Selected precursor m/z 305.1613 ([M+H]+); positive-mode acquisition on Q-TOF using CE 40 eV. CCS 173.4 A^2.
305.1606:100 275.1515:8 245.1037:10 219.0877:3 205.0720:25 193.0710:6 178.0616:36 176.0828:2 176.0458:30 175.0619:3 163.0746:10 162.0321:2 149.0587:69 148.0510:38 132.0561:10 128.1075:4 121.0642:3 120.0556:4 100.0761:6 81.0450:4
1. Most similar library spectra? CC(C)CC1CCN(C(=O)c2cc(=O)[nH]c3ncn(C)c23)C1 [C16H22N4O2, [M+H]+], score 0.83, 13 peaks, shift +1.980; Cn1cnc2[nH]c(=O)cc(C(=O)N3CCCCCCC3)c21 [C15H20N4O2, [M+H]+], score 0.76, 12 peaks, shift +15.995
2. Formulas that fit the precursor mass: C7H22ClFN8O2 (+0.6 ppm), C15H20N4O3 (+1.6 ppm), C14H25ClN2O3 (-4.4 ppm), C9H21N8O2P (+5.0 ppm), C13H17FN8 (-6.6 ppm); 20 CHNOPSFCl formulas within 10 ppm
3. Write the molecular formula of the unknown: C15H20N4O3
4. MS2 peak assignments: 178.0616 C8H8N3O2+, 176.0458 C8H6N3O2+, 148.0510 C7H6N3O+
5. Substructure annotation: amide, alcohol, pyridine, pyrrolidine, imidazole
6. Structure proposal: CCC1C(CO)CCN1C(=O)c1cc(=O)[nH]c2ncn(C)c12
